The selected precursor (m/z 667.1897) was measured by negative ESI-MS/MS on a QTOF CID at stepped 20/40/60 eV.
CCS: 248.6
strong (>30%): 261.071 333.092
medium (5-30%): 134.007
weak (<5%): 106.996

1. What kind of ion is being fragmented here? [2M-H]-
2. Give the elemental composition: C16H18N2O4S
3. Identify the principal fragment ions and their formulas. 134.007 C7H4NS-
4. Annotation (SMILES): O=C(O)CCN(C(=O)c1cccc2scnc12)C1CCOCC1
